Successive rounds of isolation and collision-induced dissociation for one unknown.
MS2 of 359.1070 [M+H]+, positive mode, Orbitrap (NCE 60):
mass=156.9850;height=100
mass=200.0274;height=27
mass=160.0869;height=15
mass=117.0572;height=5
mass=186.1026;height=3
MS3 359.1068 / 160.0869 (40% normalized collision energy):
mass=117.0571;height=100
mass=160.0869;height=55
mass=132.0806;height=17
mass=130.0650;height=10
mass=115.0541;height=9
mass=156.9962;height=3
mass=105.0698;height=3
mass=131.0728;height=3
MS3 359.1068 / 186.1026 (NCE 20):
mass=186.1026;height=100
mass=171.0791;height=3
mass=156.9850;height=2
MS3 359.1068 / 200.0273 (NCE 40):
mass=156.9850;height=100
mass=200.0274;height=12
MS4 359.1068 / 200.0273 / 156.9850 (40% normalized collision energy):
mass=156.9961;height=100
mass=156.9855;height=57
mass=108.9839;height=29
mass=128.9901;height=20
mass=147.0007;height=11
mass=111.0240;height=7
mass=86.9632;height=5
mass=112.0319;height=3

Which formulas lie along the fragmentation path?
C18H17ClFN4O+, minus C9H7ClFNO gives C9H10N3+
C18H17ClFN4O+, minus C7H5ClFNO gives C11H12N3+
C18H17ClFN4O+, minus C9H9N3 gives C9H8ClFNO+, minus C2H5N gives C7H3ClFO+
Q: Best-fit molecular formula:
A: C18H16ClFN4O
Q: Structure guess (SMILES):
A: Cc1cc(-c2cccnc2)nn1CCNC(=O)c1c(F)cccc1Cl
